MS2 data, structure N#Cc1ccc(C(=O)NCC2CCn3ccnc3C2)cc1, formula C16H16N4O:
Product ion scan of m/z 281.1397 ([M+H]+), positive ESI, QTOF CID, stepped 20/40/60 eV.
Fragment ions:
strong (>30%): 130.0296 281.1398
medium (5-30%): 81.0450 102.0345 119.0612 120.0687 121.0769 135.0923 263.1287
weak (<5%): 82.0524 106.0531 107.0610 133.0767
